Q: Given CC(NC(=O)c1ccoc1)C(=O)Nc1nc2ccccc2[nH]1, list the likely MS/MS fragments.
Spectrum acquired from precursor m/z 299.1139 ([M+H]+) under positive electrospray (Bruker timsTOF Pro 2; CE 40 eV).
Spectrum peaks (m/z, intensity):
- INTENSE [over 30%]: 95.014; 134.072
- MODERATE [5 to 30%]: 160.088
- FAINT [up to 5%]: 92.051; 138.056
